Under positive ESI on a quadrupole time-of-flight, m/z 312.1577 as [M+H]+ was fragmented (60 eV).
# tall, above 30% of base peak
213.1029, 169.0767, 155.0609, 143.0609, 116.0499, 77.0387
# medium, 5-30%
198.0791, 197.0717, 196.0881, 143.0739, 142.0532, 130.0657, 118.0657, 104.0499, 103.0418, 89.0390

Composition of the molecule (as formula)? C15H17N7O. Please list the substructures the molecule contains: amide; benzene ring; pyrazole. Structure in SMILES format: CC(C)c1cc(C(=O)NCc2nnn[nH]2)nn1-c1ccccc1.
